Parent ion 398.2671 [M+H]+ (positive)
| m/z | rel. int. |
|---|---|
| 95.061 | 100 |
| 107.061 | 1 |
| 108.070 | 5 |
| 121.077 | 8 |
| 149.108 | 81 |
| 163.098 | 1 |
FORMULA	C21H31N7O
FRAGMENTS	149.108 C9H13N2+, 121.077 C7H9N2+, 108.070 C6H8N2+, 95.061 C5H7N2+
SMILES	CNC(=O)c1nc(C)c(C)c(N2CCC(NCc3cnn(C4CCC4)c3C)C2)n1
INSTRUMENT	Bruker timsTOF Pro 2
COLLISION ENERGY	60 eV
CCS	203.7
